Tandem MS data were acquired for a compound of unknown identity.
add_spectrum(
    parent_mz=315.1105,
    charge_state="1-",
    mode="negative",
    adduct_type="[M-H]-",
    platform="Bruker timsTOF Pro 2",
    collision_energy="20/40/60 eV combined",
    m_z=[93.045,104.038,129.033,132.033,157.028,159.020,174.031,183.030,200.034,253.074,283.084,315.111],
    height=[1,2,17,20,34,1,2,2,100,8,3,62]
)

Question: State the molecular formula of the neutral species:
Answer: C15H16N4O4
Question: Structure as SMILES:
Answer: COC1(c2noc(-c3cccc4[nH]c(=O)[nH]c34)n2)CCOCC1
Question: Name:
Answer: 4-[3-(4-methoxyoxan-4-yl)-1,2,4-oxadiazol-5-yl]-2,3-dihydro-1H-1,3-benzodiazol-2-one
